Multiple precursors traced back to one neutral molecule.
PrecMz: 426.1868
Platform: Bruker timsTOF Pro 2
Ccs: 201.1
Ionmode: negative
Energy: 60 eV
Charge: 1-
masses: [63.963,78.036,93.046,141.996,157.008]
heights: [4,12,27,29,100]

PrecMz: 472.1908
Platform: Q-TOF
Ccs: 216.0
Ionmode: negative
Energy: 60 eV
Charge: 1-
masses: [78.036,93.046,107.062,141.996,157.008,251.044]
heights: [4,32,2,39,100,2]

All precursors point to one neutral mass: 427.1941 from 426.1868 as [M-H]-; 427.1926 from 472.1908 as [M+HCOO]-.
Give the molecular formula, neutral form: C23H29N3O3S
Which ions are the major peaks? from the [M-H]- precursor, 157.008 C5H5N2O2S-, 141.996 C5H4NO2S-, 78.036 C5H4N-, 63.963 O2S-
Inferred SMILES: c12ccc(C(C)NC(=O)C3CCN(S(=O)(=O)c4cccnc4)CC3)cc1CCCC2
